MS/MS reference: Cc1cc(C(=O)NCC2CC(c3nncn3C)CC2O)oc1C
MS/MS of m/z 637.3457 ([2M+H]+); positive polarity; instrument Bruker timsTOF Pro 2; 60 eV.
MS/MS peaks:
162.103 100 C9H12N3+
205.109 88 C10H13N4O+
301.166 80 C16H21N4O2+
123.045 45 C7H7O2+
319.177 42 C16H23N4O3+
283.155 13 C16H19N4O+
223.119 10 C10H15N4O2+
180.113 9 C9H14N3O+
179.130 4 C9H15N4+
150.103 4 C8H12N3+
84.056 2 C3H6N3+
CCS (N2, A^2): 246.6
